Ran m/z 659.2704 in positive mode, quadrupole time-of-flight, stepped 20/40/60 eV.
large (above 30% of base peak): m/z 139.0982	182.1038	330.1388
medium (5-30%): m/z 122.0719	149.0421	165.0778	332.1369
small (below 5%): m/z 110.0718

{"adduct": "[2M+H]+", "neutral_mass": "329.1310", "formula": "C16H19N5OS", "smiles": "c1cccc2c1SCCC2NC(=O)NCc1nnc2n1CCC2"}
